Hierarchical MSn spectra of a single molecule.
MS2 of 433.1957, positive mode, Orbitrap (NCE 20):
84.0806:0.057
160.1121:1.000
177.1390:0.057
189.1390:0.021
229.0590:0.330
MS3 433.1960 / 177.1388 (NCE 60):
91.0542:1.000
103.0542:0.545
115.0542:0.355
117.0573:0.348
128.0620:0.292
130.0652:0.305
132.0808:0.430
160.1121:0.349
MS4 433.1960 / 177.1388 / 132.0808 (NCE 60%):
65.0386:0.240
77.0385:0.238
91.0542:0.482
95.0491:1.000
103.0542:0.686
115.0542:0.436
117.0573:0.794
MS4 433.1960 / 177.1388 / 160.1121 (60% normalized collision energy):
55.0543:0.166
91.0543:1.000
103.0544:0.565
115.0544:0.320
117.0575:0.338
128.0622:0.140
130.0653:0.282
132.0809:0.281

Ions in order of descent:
C21H24F3N6O+, minus C10H7F3N4O gives C11H17N2+, minus C2H7N gives C9H10N+
C21H24F3N6O+, minus C10H7F3N4O gives C11H17N2+, minus H3N gives C11H14N+
1. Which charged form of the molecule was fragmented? [M+H]+
2. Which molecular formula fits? C21H23F3N6O
3. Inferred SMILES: COc1ccc(-n2nnnc2C(F)(F)F)cc1CNC1CCCNC1c1ccccc1
4. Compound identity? Vofopitant
